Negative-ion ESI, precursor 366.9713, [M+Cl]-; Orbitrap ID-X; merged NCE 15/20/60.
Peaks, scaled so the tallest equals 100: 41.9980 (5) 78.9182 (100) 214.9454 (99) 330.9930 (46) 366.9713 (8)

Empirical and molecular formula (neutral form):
C11H13BrN2O5
MS2 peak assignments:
330.9930 C11H12BrN2O5-; 214.9454 C6H4BrN2O2-; 78.9182 Br-; 41.9980 CNO-
What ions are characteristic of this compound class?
78.9182 = bromide, 41.9980 = cyanate
What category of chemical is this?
Pyrimidine 2-deoxyribonucleosides
Notes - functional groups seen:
alcohol; pyrimidine
Predicted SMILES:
O=c1[nH]c(=O)n(C2CC(O)C(CO)O2)cc1C=CBr
Any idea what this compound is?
Brivudine
